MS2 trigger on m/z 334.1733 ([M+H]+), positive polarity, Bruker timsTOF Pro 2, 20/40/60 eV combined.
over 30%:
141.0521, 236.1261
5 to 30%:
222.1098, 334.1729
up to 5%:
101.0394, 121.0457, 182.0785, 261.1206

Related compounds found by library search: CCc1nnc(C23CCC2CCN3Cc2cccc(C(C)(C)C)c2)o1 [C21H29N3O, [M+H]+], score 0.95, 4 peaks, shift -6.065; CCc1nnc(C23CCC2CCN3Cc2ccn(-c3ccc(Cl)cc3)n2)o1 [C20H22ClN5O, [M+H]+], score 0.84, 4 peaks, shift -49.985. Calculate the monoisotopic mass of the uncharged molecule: 333.1653. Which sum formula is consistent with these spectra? C18H21F2N3O. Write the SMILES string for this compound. CCc1nnc(C23CCC2CCN3Cc2c(F)ccc(C)c2F)o1.
